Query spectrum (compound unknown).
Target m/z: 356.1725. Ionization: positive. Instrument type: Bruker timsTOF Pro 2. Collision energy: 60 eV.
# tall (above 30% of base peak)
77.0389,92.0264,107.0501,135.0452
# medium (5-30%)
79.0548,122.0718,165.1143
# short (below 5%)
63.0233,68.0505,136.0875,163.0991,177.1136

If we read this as [M+H]+, the neutral should be 356.1725 - 1.0073 = 355.1652 Da.
Note: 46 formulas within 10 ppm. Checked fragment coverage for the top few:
C15H22FN5O4 -1.0 ppm, 100%
C18H21N5O3 +2.2 ppm, 100%
C17H25NO7 +6.0 ppm, 100%
Tie-break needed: C18H21N5O3 = C17H25NO7 on fragment coverage. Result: C18H21N5O3 (+2.2 ppm, RDBE 11).
Main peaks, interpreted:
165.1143 C8H13N4+, loss of C10H9NO3
163.0991 C8H11N4+, loss of C10H11NO3
135.0452 C8H7O2+, loss of C10H15N5O; methylenedioxybenzyl or methoxybenzoyl
122.0718 C6H8N3+, loss of C12H14N2O3
107.0501 C7H7O+, loss of C11H15N5O2
79.0548 C6H7+, loss of C12H15N5O3
77.0389 C6H5+, loss of C12H17N5O3; phenyl
Correct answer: C1CC1c1nnc2n1CCN(C(=O)CNC(=O)c1cccc(OC)c1)C2 with formula C18H21N5O3
